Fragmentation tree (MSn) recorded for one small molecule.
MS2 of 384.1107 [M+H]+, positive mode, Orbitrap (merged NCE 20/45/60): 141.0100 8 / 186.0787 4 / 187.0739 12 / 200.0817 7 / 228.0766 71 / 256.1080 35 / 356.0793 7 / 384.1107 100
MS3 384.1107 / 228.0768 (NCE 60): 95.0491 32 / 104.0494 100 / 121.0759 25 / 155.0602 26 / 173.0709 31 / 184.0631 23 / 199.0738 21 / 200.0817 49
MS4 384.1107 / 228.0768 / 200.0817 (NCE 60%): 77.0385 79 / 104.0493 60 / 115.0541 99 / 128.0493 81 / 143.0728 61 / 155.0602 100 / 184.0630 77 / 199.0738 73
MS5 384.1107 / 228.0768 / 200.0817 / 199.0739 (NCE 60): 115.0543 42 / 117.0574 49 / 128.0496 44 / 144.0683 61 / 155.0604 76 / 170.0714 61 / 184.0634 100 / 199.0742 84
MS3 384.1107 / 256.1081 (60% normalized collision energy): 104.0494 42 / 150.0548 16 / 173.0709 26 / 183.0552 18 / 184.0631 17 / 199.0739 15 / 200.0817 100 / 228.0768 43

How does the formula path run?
C20H19ClN3O3+, minus C8H9ClO gives C12H10N3O2+, minus CO gives C11H10N3O+, minus H gives C11H9N3O+
C20H19ClN3O3+, minus C6H5ClO gives C14H14N3O2+
- Deduce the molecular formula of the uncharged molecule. C20H18ClN3O3
- Enter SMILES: CCOc1ccc(-c2cccc(NC(=O)COc3ccc(Cl)cc3)c2)nn1
